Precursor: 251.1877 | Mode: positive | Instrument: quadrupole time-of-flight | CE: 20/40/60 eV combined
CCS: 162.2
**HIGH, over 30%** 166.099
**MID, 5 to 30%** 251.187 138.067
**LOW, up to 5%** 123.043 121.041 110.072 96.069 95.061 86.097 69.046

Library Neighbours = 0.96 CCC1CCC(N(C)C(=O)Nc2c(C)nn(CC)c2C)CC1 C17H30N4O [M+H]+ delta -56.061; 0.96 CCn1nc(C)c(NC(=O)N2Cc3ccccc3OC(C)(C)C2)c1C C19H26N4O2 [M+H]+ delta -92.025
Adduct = [M+H]+
Formula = C13H22N4O
Smiles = CCN(C(=O)Nc1c(C)nn(CC)c1C)C1CC1
